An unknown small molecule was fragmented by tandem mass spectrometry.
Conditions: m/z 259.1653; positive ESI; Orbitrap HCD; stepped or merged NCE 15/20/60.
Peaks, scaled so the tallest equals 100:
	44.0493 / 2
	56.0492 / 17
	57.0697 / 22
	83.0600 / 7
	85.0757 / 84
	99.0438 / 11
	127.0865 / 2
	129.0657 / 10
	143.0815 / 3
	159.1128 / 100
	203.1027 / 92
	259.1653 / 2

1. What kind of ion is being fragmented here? [M+H]+
2. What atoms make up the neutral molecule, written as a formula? C12H22N2O4
3. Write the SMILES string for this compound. COC(=O)CC1CN(C(=O)OC(C)(C)C)CCN1
